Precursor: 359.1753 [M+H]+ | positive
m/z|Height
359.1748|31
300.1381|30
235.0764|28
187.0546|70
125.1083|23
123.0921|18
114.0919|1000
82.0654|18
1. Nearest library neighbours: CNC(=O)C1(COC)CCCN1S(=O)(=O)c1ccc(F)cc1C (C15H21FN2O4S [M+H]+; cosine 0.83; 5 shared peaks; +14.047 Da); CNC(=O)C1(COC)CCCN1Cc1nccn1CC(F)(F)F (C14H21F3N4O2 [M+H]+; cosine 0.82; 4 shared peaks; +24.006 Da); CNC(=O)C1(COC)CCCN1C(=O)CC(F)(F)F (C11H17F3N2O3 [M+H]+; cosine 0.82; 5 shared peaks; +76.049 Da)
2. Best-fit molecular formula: C15H26N4O4S
3. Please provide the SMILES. CCn1nc(C)c(S(=O)(=O)N2CCCC2(COC)C(=O)NC)c1C
4. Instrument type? Bruker timsTOF Pro 2
5. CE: 20 eV
6. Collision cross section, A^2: 178.8
